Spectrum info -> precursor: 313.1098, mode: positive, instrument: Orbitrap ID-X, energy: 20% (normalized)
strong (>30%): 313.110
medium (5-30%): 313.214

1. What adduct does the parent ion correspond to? [M+H]+
2. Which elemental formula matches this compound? C16H13FN4O2
